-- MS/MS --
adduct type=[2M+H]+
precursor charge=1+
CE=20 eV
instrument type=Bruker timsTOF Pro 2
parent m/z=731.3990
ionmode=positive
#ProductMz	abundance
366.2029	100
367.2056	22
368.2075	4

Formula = C18H27N3O5
Smiles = C1CN(C(=O)OCC)CCCN1C(=O)c1[nH]c(C)c(C(=O)OCC)c1C
